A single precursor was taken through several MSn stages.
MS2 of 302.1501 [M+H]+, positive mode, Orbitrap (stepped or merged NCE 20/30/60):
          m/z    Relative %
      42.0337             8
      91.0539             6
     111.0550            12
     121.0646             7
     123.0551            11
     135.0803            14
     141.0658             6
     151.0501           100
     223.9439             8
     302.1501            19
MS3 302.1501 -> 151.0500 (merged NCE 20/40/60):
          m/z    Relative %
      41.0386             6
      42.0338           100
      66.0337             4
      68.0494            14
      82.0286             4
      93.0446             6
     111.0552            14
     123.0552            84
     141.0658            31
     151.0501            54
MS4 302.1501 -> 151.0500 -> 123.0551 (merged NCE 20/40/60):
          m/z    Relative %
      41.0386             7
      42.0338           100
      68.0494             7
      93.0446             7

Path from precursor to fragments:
C16H20N3O3+ -(C9H13NO)-> C7H7N2O2+ -(CO)-> C6H7N2O+
1. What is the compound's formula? C16H19N3O3
2. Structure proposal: COc1ccc(CCNC(=O)Cn2cncc(C)c2=O)cc1
